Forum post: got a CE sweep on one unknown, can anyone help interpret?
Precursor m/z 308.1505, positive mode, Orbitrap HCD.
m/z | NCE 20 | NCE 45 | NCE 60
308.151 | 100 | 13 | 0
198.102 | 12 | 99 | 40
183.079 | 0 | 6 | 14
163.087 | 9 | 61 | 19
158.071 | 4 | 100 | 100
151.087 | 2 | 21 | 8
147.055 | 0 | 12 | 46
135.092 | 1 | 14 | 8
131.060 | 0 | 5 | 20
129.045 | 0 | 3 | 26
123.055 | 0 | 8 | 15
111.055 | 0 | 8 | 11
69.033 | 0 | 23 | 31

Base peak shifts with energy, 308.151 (C17H18N5O+) first, then 158.071 (C9H8N3+) at the top of the ramp.
Adduct:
[M+H]+
Fragment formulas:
198.102 C12H12N3+, 163.087 C9H11N2O+, 158.071 C9H8N3+, 151.087 C8H11N2O+, 147.055 C8H7N2O+, 135.092 C8H11N2+, 131.060 C8H7N2+, 129.045 C8H5N2+
Give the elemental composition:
C17H17N5O
Putative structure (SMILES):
Cc1ccc(=O)n(CC2CN(c3cnc4ccccc4n3)C2)n1
Compound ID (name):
6-methyl-2-{[1-(quinoxalin-2-yl)azetidin-3-yl]methyl}-2,3-dihydropyridazin-3-one
